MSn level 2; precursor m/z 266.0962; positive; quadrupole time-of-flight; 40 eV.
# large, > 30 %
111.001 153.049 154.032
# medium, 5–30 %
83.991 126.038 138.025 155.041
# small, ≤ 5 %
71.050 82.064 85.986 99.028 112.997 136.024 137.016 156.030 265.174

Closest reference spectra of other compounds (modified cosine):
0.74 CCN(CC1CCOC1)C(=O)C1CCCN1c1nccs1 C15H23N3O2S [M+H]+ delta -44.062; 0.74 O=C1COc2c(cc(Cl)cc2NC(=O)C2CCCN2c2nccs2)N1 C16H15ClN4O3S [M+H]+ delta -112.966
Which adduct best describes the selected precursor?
[M+H-NH3]+
Neutral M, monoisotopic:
282.1150
Candidate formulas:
C13H24Cl2O2 (+0.5 ppm), C20H14N2 (-0.8 ppm), C12H18N4O2S (+1.5 ppm), C9H16F6N2O (-4.3 ppm), C14H19ClN2O2 (+7.0 ppm); 24 CHNOPSFCl formulas within 10 ppm
Composition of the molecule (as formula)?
C12H18N4O2S
Composition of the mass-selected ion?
C12H16N3O2S+
What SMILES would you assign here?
CC(C)c1nc(C(=O)NC2CCN(C(N)=O)C2)cs1
